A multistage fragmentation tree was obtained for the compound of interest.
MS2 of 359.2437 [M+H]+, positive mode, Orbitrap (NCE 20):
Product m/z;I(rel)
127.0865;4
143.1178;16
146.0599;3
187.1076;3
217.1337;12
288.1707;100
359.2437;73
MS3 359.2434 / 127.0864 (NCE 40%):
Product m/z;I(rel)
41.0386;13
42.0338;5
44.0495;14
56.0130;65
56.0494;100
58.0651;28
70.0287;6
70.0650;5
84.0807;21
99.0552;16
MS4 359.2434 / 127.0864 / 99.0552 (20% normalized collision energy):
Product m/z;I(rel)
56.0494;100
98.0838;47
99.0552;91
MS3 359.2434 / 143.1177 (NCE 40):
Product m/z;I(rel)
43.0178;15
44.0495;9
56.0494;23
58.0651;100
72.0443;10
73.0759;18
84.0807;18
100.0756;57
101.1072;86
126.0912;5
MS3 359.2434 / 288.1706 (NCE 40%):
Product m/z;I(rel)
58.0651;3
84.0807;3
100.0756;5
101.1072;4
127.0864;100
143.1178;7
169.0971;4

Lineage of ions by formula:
C20H31N4O2+, minus C14H20N2O gives C6H11N2O+, minus C2H4 gives C4H7N2O+
C20H31N4O2+, minus C13H16N2O gives C7H15N2O+
C20H31N4O2+, minus C4H9N gives C16H22N3O2+
{"formula": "C20H30N4O2", "smiles": "CC(=O)N1CCCN(C(=O)NCC(c2ccccc2)N2CCCC2)CC1"}
